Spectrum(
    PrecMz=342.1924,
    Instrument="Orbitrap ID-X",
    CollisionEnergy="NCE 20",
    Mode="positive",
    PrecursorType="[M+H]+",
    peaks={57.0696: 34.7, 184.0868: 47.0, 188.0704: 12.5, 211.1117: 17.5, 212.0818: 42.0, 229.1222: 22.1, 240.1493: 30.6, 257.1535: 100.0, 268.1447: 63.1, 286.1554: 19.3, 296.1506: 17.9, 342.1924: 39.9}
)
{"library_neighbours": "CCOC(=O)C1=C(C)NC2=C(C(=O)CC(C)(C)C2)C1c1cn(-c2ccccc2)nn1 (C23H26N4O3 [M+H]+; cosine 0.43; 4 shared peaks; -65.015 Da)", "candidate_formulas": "C18H23N5O2 (-0.2 ppm), C18H31NOS2 (+1.2 ppm), C15H27ClF3N3 (+1.7 ppm); 16 CHNOPSFCl formulas within 5 ppm", "formula": "C18H23N5O2", "neutral_losses": "C2H6O (ethanol) to 296.1506", "diagnostic_ions": "57.0696 = butyl cation", "smiles": "CCOC(=O)C1=C(C)Nc2nnnn2C1c1ccc(C(C)(C)C)cc1", "name": "ethyl 7-(4-tert-butylphenyl)-5-methyl-4,7-dihydrotetraazolo[1,5-a]pyrimidine-6-carboxylate"}
